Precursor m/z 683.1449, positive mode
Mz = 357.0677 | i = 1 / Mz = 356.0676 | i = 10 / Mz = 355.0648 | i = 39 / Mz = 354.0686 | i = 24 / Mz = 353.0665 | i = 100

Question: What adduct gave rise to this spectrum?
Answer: [2M+Na]+
Question: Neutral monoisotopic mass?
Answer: 330.0771
Question: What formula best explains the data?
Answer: C17H15ClN2O3
Question: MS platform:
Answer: Bruker timsTOF Pro 2
Question: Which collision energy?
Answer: 20/40/60 eV combined
Question: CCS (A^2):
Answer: 244.1
